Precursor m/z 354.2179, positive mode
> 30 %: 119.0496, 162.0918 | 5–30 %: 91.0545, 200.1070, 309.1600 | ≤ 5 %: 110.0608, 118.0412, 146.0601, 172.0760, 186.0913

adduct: [M+H]+
candidate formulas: C21H27N3O2 (+0.8 ppm), C19H32NO3P (-3.8 ppm), C15H32ClN3O4 (+7.0 ppm), C14H32N3O5P (+7.5 ppm); 30 CHNOPSFCl formulas within 10 ppm
formula: C21H27N3O2
diagnostic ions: 91.0545 = benzyl/tropylium
groups: amide, tertiary amine, benzene ring, pyridine, piperidine
smiles: Cc1cnccc1OC1CCN(C(=O)c2ccccc2CN(C)C)CC1
instrument: Bruker timsTOF Pro 2
collision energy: 40 eV
ccs: 192.4
